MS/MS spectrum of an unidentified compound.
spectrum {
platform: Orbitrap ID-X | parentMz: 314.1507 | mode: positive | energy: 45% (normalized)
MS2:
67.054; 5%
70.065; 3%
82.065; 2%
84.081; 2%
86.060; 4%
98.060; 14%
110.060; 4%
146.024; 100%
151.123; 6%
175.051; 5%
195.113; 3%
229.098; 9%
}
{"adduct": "[M+H]+", "formula": "C17H19N3O3", "smiles": "O=C(c1cc2ncccc2o1)N1CCCC(N2CCCC2=O)C1"}
